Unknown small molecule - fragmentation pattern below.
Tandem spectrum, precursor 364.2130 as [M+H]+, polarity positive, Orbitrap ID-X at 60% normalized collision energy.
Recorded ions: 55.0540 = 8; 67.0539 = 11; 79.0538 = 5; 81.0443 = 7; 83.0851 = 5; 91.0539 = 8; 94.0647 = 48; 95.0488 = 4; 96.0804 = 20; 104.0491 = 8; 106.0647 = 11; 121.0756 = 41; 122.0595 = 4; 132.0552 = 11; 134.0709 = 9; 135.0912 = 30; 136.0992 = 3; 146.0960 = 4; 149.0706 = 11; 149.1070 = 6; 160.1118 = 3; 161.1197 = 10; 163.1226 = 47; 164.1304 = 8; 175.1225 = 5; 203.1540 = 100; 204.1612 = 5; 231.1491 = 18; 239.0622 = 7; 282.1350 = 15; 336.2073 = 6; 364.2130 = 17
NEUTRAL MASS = 363.2059
PRECURSOR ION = C21H26N5O+
FRAGMENTS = 231.1491 C14H19N2O+, 203.1540 C13H19N2+, 163.1226 C10H15N2+, 135.0912 C8H11N2+, 121.0756 C7H9N2+
FORMULA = C21H25N5O
RDBE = 12
GROUPS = amide, benzene ring, imidazole, pyrazole
SMILES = O=C(Nc1ccc2[nH]ncc2c1)C1CCn2c(cnc2C2CCCCC2)C1
